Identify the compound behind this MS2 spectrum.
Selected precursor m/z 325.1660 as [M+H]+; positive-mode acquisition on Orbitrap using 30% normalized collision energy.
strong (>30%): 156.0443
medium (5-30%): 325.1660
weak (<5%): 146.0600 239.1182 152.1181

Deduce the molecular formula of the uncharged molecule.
C18H20N4O2
What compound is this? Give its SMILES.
c1ccc2cncc(C(=O)N3CCC(N4CCNC4=O)CC3)c2c1
